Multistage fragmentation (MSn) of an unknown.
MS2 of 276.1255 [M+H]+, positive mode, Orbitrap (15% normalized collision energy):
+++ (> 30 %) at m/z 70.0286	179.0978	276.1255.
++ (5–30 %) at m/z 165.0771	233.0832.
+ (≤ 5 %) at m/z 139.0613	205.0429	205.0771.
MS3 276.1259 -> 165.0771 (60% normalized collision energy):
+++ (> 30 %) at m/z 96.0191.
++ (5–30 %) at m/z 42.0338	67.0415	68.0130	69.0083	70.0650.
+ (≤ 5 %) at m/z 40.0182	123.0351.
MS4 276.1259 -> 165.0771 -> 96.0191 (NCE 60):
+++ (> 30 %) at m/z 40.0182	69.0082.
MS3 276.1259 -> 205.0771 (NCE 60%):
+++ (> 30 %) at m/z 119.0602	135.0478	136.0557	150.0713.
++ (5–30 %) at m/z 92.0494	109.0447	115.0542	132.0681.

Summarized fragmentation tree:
C13H15FN5O+ -(C6H6FN)-> C7H9N4O+ -(C4H7N)-> C3H2N3O+
C13H15FN5O+ -(C2H5N3)-> C11H10FN2O+
1. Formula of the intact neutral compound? C13H14FN5O
2. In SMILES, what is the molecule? [nH]1ncc(C(=O)N2CCN(c3ccc(F)cc3)CC2)n1
